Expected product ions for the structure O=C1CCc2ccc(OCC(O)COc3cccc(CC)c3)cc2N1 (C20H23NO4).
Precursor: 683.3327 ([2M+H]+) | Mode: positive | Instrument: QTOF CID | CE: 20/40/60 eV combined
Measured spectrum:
**big peaks, >30%** 202.0864 342.1713 [C20H24NO4+]
**mid-size peaks, 5-30%** 132.0584 [C9H8O+] 133.1030 [C10H13+] 159.0814 [C11H11O+] 161.0985 [C11H13O+] 174.0923 [C11H12NO+]
**small peaks, <5%** 277.1577
CCS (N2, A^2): 236.0
